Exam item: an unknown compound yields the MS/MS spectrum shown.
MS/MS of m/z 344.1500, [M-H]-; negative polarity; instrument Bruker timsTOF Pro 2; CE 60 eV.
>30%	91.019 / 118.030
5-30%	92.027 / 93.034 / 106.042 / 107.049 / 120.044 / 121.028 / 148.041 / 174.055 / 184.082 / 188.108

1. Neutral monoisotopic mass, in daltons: 345.1576
2. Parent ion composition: C19H22NO5-
3. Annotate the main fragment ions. 121.028 C7H5O2-, 118.030 C7H4NO-, 91.019 C6H3O-
4. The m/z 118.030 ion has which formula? C7H4NO-
5. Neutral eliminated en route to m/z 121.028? C12H17NO3
6. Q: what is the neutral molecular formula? C19H23NO5
7. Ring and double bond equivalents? 9
8. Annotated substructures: carboxylic acid; amide; benzene ring
9. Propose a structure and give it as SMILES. O=C(O)C1CC(C(=O)N(Cc2ccc3c(c2)OCO3)C2CCCC2)C1
